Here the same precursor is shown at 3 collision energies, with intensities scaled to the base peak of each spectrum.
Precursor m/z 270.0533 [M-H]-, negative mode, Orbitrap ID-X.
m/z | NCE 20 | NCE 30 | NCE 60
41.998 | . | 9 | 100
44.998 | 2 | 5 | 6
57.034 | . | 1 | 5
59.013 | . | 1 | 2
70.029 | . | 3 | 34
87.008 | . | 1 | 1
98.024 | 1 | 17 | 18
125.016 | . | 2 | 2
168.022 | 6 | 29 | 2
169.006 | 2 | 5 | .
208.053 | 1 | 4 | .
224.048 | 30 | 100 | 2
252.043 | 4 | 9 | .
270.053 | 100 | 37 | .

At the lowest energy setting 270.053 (C12H13ClNO4-) is the base peak; at the highest, 41.998 (CNO-) is.
1. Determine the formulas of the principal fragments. 224.048 C11H11ClNO2-, 168.022 C8H7ClNO-, 98.024 C4H4NO2-, 70.029 C3H4NO-, 41.998 CNO-
2. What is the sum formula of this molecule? C12H14ClNO4
3. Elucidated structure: Cc1ccc(C(=O)NCC(C)(O)C(=O)O)cc1Cl
